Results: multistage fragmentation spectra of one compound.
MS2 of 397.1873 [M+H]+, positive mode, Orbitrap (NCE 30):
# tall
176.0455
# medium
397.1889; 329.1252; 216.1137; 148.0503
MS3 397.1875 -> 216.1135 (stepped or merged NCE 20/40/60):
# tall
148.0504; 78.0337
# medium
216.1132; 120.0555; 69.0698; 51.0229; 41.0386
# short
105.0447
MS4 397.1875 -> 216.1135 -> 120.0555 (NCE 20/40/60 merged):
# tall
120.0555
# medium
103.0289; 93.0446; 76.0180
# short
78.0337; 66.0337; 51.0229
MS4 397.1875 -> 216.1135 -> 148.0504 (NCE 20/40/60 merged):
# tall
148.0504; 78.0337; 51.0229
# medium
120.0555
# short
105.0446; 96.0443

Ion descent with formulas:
C21H25N4O4+ -(C9H11NO3)-> C12H14N3O+ -(C6H8O)-> C6H6N3+
C21H25N4O4+ -(C9H11NO3)-> C12H14N3O+ -(C5H8)-> C7H6N3O+
- Write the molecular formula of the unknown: C21H24N4O4
- What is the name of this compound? 2-{3-CYCLOPENTYL-2-OXO-1H,2H,3H-IMIDAZO[4,5-B]PYRIDIN-1-YL}-N-(2,5-DIMETHOXYPHENYL)ACETAMIDE
- SMILES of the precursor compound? O=c1n(CC(=O)Nc2cc(OC)ccc2OC)c2cccnc2n1C1CCCC1
